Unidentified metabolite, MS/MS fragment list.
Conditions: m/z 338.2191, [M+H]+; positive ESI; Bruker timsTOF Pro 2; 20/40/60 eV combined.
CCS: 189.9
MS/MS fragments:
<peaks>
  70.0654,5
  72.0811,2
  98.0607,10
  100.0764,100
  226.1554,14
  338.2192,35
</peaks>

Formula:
C16H27N5O3
What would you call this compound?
2-(morpholin-4-yl)-1-(4-{[5-(propan-2-yl)-1,2,4-oxadiazol-3-yl]methyl}piperazin-1-yl)ethan-1-one
Translate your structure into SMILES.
CC(C)c1nc(CN2CCN(C(=O)CN3CCOCC3)CC2)no1
